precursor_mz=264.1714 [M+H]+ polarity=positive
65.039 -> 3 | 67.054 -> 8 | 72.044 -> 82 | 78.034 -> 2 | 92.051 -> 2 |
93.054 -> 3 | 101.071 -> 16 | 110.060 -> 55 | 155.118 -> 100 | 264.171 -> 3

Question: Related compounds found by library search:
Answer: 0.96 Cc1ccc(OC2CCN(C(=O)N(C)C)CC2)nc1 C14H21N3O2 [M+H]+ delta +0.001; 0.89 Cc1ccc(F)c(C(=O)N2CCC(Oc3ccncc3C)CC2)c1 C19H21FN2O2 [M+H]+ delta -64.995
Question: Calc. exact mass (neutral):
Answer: 263.1634
Question: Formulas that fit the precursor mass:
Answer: C7H21N9S (+0.2 ppm), C14H21N3O2 (+2.8 ppm), C13H26ClNO2 (-4.1 ppm), C9H22ClN7 (+6.1 ppm), C11H25N3O2S (-10.0 ppm); 8 CHNOPSFCl formulas within 10 ppm
Question: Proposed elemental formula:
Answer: C14H21N3O2
Question: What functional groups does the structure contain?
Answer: urea; pyridine; piperidine
Question: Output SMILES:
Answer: Cc1cccc(OC2CCN(C(=O)N(C)C)CC2)n1
Question: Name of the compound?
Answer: N,N-dimethyl-4-[(6-methylpyridin-2-yl)oxy]piperidine-1-carboxamide
Question: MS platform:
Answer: Bruker timsTOF Pro 2
Question: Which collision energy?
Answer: 20/40/60 eV combined
Question: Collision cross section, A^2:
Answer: 154.6
